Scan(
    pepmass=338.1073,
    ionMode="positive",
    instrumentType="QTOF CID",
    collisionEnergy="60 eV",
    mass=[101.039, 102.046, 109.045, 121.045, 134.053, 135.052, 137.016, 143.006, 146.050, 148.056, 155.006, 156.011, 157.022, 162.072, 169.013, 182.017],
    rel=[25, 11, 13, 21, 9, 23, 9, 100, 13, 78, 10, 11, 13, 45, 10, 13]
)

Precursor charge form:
[M+H]+
Which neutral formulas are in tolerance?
C16H17ClFN3O2 (+2.0 ppm), C14H13F2N5O3 (+4.1 ppm), C21H17ClFN (-9.9 ppm); 74 CHNOPSFCl formulas within 10 ppm
Empirical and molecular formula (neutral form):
C16H17ClFN3O2
What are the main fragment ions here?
162.072 C10H9FN+, 148.056 C9H7FN+, 143.006 C7H5ClF+
Class-specific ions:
109.045 = fluorobenzyl
What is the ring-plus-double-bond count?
9
Inferred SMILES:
Fc1ccc(C2CN(Cc3noc(C4CC4)n3)CCO2)c(Cl)c1
